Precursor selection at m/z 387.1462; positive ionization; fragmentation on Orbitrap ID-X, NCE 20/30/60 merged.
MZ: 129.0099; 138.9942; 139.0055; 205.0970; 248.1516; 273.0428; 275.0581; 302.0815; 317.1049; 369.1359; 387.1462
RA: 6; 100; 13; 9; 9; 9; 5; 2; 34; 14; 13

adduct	[M+H]+
formula	C21H23ClN2O3
smiles	CCCN1C(=O)C(C)(C)COc2ccc(NC(=O)c3ccc(Cl)cc3)cc21
